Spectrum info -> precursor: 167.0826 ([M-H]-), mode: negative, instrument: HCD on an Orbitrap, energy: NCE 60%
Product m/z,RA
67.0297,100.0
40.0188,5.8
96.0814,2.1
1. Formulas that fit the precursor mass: C8H12N2O2 (0.0 ppm)
2. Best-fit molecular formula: C8H12N2O2
3. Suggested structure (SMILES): CCC(C)n1nccc1C(=O)O
